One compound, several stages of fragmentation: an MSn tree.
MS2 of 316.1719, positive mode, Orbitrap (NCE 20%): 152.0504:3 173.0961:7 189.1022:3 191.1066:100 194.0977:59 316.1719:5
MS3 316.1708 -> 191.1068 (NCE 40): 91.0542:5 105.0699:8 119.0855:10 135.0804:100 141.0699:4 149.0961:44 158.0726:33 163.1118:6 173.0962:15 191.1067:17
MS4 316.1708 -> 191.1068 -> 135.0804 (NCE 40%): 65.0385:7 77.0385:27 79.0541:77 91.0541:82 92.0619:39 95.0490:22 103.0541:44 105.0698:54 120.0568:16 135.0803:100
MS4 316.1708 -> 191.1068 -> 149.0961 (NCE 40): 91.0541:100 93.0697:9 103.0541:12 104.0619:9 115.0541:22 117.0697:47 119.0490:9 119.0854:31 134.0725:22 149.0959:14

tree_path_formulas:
C19H23FNO2+ -(C7H8FN)-> C12H15O2+ -(C3H4O)-> C9H11O+
C19H23FNO2+ -(C7H8FN)-> C12H15O2+ -(C2H2O)-> C10H13O+
1. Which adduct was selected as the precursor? [M+H]+
2. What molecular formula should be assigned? C19H22FNO2
3. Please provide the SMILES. COc1ccc(CCCC(=O)Nc2cccc(F)c2C)c(C)c1
4. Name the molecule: N-(3-fluoro-2-methylphenyl)-4-(4-methoxy-2-methylphenyl)butanamide
